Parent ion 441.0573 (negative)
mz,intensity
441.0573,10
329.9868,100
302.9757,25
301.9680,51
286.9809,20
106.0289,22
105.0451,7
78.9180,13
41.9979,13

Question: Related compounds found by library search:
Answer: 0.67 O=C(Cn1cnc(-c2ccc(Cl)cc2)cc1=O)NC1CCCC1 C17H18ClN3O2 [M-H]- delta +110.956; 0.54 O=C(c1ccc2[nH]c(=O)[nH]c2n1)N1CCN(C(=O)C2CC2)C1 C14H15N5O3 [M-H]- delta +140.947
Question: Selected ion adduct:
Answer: [M-H]-
Question: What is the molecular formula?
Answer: C20H19BrN4O3
Question: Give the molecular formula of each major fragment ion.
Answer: 329.9868 C14H9BrN3O2-, 106.0289 C6H4NO-, 41.9979 CNO-
Question: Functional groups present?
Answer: amide, benzene ring, pyridine, aryl bromide
Question: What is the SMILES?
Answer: O=C(Cn1cc(-c2nc(-c3cccc(Br)c3)no2)ccc1=O)NC1CCCC1
Question: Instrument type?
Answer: Orbitrap ID-X
Question: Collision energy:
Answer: 20% (normalized)
